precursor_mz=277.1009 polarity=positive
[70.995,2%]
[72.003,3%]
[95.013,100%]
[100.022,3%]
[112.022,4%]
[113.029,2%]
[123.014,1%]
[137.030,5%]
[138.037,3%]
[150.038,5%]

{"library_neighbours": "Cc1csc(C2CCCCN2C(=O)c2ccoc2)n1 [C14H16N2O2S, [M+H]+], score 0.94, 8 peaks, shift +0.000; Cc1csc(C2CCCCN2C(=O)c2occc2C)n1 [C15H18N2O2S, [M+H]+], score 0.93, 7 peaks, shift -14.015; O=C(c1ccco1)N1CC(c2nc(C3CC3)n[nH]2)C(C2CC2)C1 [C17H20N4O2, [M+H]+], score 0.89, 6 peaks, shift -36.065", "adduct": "[M+H]+", "candidate_formulas": "C14H16N2O2S (+1.4 ppm), C12H18FO4P (+3.4 ppm), C14H13FN2O3 (+9.4 ppm); 35 CHNOPSFCl formulas within 10 ppm", "formula": "C14H16N2O2S", "fragments": "150.038 C8H8NS+; 138.037 C7H8NS+; 137.030 C7H7NS+; 112.022 C5H6NS+; 95.013 C5H3O2+", "groups": "amide, piperidine, furan, thiazole", "name": "1-(furan-2-carbonyl)-2-(4-methyl-1,3-thiazol-2-yl)piperidine", "smiles": "c1sc(C2CCCCN2C(=O)c2ccco2)nc1C", "instrument": "Bruker timsTOF Pro 2", "collision_energy": "60 eV", "ccs": "159.0"}
